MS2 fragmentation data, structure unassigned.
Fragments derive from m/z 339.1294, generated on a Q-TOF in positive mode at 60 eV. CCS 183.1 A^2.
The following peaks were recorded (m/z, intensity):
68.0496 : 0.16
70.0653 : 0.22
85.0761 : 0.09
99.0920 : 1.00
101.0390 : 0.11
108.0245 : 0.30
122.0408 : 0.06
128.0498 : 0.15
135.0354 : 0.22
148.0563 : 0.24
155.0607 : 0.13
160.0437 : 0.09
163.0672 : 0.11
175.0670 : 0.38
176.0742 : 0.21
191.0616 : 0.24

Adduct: [M+H]+
Fragments: 175.0670 C10H8FN2+, 155.0607 C10H7N2+, 99.0920 C5H11N2+, 70.0653 C4H8N+, 68.0496 C4H6N+
Formula: C15H19FN4O2S
Groups: secondary amine; sulfonamide; benzene ring; pyrazole; aryl fluoride
Smiles: Cc1cnn(-c2ccc(S(=O)(=O)N3CCCNCC3)cc2F)c1
